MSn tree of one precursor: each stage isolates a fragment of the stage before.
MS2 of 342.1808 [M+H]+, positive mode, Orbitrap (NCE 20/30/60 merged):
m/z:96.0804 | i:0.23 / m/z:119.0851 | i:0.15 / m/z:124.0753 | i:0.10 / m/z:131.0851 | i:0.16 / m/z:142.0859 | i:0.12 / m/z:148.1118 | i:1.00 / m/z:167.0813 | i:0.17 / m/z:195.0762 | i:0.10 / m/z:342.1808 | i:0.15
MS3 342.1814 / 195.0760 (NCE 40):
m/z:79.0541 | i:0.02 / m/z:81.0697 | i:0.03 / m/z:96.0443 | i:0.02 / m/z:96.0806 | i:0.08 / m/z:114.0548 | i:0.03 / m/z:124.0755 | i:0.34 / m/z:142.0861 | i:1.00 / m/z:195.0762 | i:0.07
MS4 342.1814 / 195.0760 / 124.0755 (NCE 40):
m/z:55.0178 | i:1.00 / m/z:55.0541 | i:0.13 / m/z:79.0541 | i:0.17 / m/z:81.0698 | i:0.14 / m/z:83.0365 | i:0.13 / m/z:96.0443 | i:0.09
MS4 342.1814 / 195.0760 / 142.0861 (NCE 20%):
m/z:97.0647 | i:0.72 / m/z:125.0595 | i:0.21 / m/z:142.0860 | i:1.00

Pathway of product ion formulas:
C19H24N3O3+, minus C10H13N gives C9H11N2O3+, minus C2HNO2 gives C7H10NO+
Q: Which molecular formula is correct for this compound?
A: C19H23N3O3
Q: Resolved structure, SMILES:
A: Cc1cccc2c1CCN(C(=O)C1CCC3(CC1)NC(=O)NC3=O)C2
